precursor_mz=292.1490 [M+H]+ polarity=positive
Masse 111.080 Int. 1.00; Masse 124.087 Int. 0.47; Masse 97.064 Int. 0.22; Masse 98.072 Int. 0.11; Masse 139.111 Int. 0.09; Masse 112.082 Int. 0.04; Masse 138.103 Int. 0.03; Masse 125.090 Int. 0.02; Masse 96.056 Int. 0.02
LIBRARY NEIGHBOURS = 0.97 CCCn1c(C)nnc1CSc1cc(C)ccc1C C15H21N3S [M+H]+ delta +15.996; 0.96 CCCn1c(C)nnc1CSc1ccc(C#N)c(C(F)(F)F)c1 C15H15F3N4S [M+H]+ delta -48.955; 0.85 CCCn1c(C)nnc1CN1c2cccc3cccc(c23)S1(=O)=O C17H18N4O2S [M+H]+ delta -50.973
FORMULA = C15H21N3OS
SMILES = c1(C)ccc(C)c(S(=O)Cc2nnc(C)n2CCC)c1
INSTRUMENT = Bruker timsTOF Pro 2
COLLISION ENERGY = 40 eV
CCS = 161.8
